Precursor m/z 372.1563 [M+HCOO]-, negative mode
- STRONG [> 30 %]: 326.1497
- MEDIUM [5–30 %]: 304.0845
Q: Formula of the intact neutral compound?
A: C18H21N3O3
Q: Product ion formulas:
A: 326.1497 C18H20N3O3-
Q: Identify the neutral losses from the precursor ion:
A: CH2O2 (formic acid from the adduct) to 326.1497
Q: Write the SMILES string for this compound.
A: O=C(Nc1ccccc1)c1ccc(=O)n(CCN2CCOCC2)c1
Q: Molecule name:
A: 1-[2-(MORPHOLIN-4-YL)ETHYL]-6-OXO-N-PHENYL-1,6-DIHYDROPYRIDINE-3-CARBOXAMIDE
Q: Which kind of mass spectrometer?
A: Orbitrap ID-X
Q: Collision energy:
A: NCE 20%
